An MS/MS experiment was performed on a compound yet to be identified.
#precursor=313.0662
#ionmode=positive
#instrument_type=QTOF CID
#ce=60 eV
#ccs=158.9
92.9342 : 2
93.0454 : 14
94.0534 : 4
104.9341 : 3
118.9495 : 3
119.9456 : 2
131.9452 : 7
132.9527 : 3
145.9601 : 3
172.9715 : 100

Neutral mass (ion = [M+H]+): 313.0662 - 1.0073 = 312.0589 Da.
The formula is C12H17BrN4O (+1.1 ppm, RDBE 6).
So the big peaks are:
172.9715 C5H6BrN2+, loss of C7H12N2O
94.0534 C5H6N2+, loss of C7H12BrN2O
93.0454 C5H5N2+, loss of C7H13BrN2O
Fragment-to-structure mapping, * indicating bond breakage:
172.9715 *Cc1c(Br)cnn1C
94.0534 *Cc1c(*)cnn1C
93.0454 *Cc1c(*)cnn1C
The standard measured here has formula C12H17BrN4O and structure Cn1ncc(Br)c1CN1CCCC2C(=O)NCC21.
